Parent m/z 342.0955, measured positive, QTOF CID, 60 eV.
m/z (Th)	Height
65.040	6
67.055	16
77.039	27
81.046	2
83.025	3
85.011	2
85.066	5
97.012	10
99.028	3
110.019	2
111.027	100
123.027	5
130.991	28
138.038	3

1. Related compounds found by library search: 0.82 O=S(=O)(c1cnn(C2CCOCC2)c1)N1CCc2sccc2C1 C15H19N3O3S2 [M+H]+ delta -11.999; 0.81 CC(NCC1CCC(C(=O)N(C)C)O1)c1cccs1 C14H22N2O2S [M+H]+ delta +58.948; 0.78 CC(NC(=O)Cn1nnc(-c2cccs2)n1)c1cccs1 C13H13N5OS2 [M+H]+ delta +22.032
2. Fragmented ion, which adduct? [M+H]+
3. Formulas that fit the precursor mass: C8H17Cl2N9O2 (0.0 ppm), C13H15F4NO5 (-1.2 ppm), C14H19N3O3S2 (+4.2 ppm), C10H16F5NO6 (-4.6 ppm), C12H21Cl2N3O4 (-7.9 ppm); 81 CHNOPSFCl formulas within 10 ppm
4. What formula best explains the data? C14H19N3O3S2
5. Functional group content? sulfonamide, thiophene, pyrazole
6. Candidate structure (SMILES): O=S(=O)(NCCc1ccsc1)c1cnn(C2CCOCC2)c1
